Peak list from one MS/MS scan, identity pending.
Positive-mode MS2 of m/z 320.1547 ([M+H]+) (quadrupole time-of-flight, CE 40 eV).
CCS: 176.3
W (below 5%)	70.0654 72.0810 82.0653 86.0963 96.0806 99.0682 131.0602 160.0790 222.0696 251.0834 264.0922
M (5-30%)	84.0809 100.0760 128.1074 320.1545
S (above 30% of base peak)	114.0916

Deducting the [M+H]+ adduct from the precursor gives 320.1547 - 1.0073 = 319.1474 Da.
Searched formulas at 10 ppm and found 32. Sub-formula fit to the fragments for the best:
C10H16F3N9 -2.0 ppm, 97%
C15H21N5OS +2.3 ppm, 100%
C11H21N5O6 -5.5 ppm, 96%
C14H25NO5S +6.5 ppm, 98%
C17H22ClN3O +7.2 ppm, 98%
Both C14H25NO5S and C15H21N5OS rationalize the MS/MS pattern to the same extent, and the correct formula is C15H21N5OS (+2.3 ppm, RDBE 8).
How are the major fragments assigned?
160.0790 C7H14NOS+, loss of C8H8N4
128.1074 C7H14NO+, loss of C8H8N4S
114.0916 C6H12NO+, loss of C9H10N4S
100.0760 C5H10NO+, loss of C10H12N4S; methylene-morpholinium
96.0806 C6H10N+, loss of C9H12N4OS
84.0809 C5H10N+, loss of C10H12N4OS
70.0654 C4H8N+, loss of C11H14N4OS
The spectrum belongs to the C15H21N5OS compound Cc1ccc(-n2nnnc2SCCN2CCOC(C)C2)cc1.
